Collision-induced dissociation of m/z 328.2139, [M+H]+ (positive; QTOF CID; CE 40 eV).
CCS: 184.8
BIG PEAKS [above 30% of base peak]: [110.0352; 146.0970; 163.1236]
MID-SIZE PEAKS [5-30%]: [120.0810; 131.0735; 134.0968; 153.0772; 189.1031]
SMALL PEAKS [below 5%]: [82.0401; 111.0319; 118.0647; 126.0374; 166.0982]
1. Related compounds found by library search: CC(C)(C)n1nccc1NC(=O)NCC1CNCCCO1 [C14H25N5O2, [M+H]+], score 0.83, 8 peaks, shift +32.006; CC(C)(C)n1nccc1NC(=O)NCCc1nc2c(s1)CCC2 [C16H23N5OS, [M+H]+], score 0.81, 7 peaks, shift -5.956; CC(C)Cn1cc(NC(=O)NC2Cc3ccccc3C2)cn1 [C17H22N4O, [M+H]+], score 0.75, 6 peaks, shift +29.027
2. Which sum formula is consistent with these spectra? C18H25N5O
3. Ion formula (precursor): C18H26N5O+
4. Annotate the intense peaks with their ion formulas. 163.1236 C10H15N2+, 146.0970 C10H12N+, 110.0352 C4H4N3O+
5. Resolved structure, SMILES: CN1CCN(C(=O)Nc2cnn(C(C)(C)C)c2)Cc2ccccc21
